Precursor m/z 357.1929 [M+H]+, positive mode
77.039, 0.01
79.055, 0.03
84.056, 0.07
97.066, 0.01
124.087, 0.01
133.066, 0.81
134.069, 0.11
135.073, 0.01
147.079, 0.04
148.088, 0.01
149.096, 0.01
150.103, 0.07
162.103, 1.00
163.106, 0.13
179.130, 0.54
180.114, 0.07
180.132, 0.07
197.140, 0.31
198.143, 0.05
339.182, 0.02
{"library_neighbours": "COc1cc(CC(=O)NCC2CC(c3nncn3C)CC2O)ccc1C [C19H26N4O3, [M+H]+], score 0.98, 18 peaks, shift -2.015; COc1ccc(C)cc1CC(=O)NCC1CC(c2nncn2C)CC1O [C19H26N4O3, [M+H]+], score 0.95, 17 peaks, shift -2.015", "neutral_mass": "356.1848", "formula": "C19H24N4O3", "fragments": "197.140 C9H17N4O+; 180.114 C9H14N3O+; 179.130 C9H15N4+; 162.103 C9H12N3+; 150.103 C8H12N3+; 147.079 C10H11O+; 133.066 C9H9O+; 84.056 C3H6N3+", "smiles": "Cn1cnnc1C1CC(O)C(CNC(=O)Cc2ccc3c(c2)CCO3)C1", "instrument": "Bruker timsTOF Pro 2", "collision_energy": "40 eV", "ccs": "189.8"}
